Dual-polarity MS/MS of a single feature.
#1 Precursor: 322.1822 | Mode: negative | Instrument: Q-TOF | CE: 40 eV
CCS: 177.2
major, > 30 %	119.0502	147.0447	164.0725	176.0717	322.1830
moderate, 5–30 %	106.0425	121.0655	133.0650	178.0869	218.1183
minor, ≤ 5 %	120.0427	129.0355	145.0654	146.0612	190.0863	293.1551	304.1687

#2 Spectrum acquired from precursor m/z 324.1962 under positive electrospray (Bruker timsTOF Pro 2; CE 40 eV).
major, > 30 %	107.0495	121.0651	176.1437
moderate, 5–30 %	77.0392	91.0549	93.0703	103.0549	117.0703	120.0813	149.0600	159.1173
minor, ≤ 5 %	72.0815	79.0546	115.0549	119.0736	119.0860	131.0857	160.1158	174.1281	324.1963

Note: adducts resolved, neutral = 323.1895 from 322.1822 as [M-H]-, 323.1889 from 324.1962 as [M+H]+.
Molecular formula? C21H25NO2
Assign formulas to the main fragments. from the [M+H]+ precursor, 176.1437 C12H18N+; 121.0651 C8H9O+; 117.0703 C9H9+; 107.0495 C7H7O+; 91.0549 C7H7+
Propose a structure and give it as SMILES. CC1(C)CN(C(=O)CCc2cccc(O)c2)CC1c1ccccc1
